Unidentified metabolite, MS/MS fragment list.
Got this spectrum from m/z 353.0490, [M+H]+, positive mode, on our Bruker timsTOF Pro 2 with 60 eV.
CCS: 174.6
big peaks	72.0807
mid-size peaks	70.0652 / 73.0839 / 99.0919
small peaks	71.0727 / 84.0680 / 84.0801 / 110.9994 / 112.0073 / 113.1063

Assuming [M+H]+, what neutral mass results? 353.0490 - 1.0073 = 352.0417 Da.
Mass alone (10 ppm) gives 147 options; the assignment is C13H18Cl2N2O3S, error +0.6 ppm, RDBE 5.
Candidate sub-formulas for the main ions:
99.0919 C5H11N2+, loss of C8H8Cl2O3S
72.0807 C4H10N+, loss of C9H9Cl2NO3S
71.0727 C4H9N+, loss of C9H10Cl2NO3S
70.0652 C4H8N+, loss of C9H11Cl2NO3S
Substructure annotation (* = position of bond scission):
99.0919 *CN1CCN(*)CC1
The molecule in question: 1-(3,4-dichloro-2-methoxybenzenesulfonyl)-4-ethylpiperazine (C13H18Cl2N2O3S), SMILES CCN1CCN(S(=O)(=O)c2ccc(Cl)c(Cl)c2OC)CC1.
